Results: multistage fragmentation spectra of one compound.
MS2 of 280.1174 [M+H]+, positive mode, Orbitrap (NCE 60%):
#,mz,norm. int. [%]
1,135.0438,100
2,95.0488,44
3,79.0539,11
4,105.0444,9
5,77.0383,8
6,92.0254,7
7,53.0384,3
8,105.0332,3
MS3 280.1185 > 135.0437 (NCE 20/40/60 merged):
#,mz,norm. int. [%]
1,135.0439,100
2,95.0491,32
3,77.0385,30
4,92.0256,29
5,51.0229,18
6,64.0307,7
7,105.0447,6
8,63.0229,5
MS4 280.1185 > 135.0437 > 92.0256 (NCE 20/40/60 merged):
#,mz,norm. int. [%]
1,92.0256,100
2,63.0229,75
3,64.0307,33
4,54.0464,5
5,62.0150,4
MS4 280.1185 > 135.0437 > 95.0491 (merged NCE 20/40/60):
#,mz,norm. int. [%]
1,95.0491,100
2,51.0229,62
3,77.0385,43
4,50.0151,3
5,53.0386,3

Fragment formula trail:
C14H18NO5+ -(C6H11NO3)-> C8H7O2+ -(C2H3O)-> C6H4O+
C14H18NO5+ -(C6H11NO3)-> C8H7O2+ -(C2O)-> C6H7O+
Which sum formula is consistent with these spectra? C14H17NO5. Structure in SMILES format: C1CN(C(=O)c2ccccc2OC)C(CC(=O)O)CO1.
